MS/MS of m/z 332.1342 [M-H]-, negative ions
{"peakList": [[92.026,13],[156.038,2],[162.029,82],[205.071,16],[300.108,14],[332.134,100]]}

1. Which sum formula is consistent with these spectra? C13H18F3N5O2
2. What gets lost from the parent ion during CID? CH4O (methanol) to 300.108
3. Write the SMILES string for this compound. COC1CNC(C(=O)NCCNc2nccc(C(F)(F)F)n2)C1
4. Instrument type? Bruker timsTOF Pro 2
5. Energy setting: 20/40/60 eV combined
6. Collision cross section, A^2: 185.6
